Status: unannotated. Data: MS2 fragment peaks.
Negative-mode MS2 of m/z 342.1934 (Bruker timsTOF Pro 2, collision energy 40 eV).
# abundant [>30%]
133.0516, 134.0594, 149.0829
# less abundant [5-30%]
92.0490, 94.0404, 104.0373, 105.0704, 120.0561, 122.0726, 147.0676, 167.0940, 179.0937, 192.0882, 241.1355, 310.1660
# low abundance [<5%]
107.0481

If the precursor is [M-H]-, then M = 342.1934 + 1.0073 = 343.2007 Da.
27 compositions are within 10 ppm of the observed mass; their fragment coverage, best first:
C18H25N5O2 -0.4 ppm, 100%
C15H26FN5O3 -3.8 ppm, 100%
C16H30N3O3P -5.3 ppm, 100%
Equal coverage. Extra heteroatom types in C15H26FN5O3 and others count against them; C18H25N5O2 stands (-0.4 ppm, RDBE 9).
Explained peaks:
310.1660 C17H20N5O-, loss of methanol (CH4O)
179.0937 C8H11N4O-, loss of C10H13NO
149.0829 C7H9N4-, loss of C11H15NO2
147.0676 C7H7N4-, loss of C11H17NO2
133.0516 C6H5N4-, loss of C12H19NO2
Product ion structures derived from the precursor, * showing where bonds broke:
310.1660 *C1CN(CC(=O)NCCc2ccccc2C)CC1c1c[nH]nn1
179.0937 *CN1CC(OC)C(c2c[nH]nn2)C1
149.0829 *CN1CC(*)C(c2c[nH]nn2)C1
147.0676 *CN1CC(*)C(c2c[nH]nn2)C1
Note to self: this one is COC1CN(CC(=O)NCCc2ccccc2C)CC1c1c[nH]nn1, C18H25N5O2.
